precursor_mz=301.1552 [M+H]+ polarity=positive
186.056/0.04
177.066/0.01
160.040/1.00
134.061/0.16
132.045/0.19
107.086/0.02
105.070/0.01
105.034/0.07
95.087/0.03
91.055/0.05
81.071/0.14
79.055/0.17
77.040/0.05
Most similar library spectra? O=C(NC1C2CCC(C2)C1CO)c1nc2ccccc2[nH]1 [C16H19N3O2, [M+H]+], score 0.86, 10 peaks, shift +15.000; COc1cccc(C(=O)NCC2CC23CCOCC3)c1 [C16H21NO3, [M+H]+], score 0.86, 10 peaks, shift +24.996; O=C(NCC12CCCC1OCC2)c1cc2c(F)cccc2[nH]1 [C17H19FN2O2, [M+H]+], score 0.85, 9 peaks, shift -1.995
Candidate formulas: C12H23F3N2OS (-1.3 ppm), C8H22FN6O3P (+1.4 ppm), C17H20N2O3 (+1.8 ppm), C11H21N6O2P (+5.2 ppm), C9H25ClN6OS (-6.6 ppm); 33 CHNOPSFCl formulas within 10 ppm
Neutral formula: C17H20N2O3
Write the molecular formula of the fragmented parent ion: C17H21N2O3+
Main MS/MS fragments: 160.040 C9H6NO2+; 134.061 C8H8NO+; 132.045 C8H6NO+; 105.034 C7H5O+; 91.055 C7H7+; 81.071 C6H9+; 79.055 C6H7+; 77.040 C6H5+
Substructure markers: 77.040 = phenyl
Output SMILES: c1c(C(=O)NC2CCOC3(CCC3)C2)[nH]c2ccc(O)cc12
Instrument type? Bruker timsTOF Pro 2
Which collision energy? 40 eV
Collision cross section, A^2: 174.0
